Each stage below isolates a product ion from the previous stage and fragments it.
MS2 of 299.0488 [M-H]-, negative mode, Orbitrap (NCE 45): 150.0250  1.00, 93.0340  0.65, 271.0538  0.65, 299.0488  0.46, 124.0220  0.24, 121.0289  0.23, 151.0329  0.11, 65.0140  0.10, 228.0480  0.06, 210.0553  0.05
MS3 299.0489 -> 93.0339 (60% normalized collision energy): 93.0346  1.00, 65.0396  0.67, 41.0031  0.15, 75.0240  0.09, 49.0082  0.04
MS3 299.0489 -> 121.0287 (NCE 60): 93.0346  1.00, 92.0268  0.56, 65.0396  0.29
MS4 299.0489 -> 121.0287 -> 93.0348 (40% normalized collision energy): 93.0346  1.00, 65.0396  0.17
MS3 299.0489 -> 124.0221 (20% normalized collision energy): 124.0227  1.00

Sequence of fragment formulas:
C15H11N2O3S- -(C9H6N2O2S)-> C6H5O-
C15H11N2O3S- -(C8H6N2OS)-> C7H5O2- -(CO)-> C6H5O-
C15H11N2O3S- -(C9H5NO3)-> C6H6NS-
{"formula": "C15H12N2O3S", "smiles": "Cc1sc(NC(=O)c2ccc3c(c2)OCO3)c(C#N)c1C"}
